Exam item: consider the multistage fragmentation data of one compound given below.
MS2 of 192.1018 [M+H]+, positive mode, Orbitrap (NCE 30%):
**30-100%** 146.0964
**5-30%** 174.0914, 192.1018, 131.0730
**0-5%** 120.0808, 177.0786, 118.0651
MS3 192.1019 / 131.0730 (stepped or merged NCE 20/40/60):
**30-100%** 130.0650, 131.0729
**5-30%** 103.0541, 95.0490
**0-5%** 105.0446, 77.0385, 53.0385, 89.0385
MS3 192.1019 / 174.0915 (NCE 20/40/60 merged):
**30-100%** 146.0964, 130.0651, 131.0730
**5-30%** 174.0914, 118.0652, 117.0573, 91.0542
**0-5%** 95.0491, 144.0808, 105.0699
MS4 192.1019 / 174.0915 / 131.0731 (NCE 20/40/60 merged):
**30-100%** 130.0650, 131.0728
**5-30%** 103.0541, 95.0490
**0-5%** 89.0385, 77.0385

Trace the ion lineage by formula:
C11H14NO2+, minus C2H5O2 gives C9H9N+
C11H14NO2+, minus H2O gives C11H12NO+, minus C2H3O gives C9H9N+
What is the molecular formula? C11H13NO2. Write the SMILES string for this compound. O=C(O)C1Cc2ccccc2N(C)C1.
